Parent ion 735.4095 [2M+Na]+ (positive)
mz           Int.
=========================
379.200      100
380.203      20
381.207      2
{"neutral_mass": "356.2100", "formula": "C21H28N2O3", "instrument": "Bruker timsTOF Pro 2", "collision_energy": "40 eV", "ccs": "266.8"}
